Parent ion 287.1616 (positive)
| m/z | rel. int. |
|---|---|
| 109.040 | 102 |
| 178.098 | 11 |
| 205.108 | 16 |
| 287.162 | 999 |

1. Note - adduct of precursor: [M+H]+
2. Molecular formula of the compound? C14H18N6O
3. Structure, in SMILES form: c1cc(N2CCN(C(=O)c3cncn3C)CC2)nc(C)n1
4. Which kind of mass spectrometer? Orbitrap ID-X
5. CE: 20% (normalized)
